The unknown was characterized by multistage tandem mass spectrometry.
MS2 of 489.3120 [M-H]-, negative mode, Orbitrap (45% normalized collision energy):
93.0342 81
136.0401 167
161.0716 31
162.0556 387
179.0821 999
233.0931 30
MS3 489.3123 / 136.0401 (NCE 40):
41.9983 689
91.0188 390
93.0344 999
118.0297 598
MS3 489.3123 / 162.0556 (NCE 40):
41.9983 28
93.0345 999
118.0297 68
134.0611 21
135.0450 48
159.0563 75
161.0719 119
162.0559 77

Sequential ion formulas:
C31H41N2O3-, minus C24H35NO gives C7H6NO2-
C31H41N2O3-, minus C22H33NO gives C9H8NO2-
Molecular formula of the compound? C31H42N2O3. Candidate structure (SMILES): CCC=CCC=CCC=CCC=CCC=CCC=CCCC(=O)NCCNC(=O)c1ccccc1O. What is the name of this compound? Edasalonexent.
